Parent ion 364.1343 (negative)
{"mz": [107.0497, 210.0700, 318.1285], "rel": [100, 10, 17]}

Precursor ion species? [M+HCOO]-. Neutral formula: C16H21N3O2S. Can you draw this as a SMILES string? Cc1cccc(OCC(C)NC(=O)NC(C)c2nccs2)c1. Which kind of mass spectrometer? Bruker timsTOF Pro 2. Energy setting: 20 eV. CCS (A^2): 192.2.
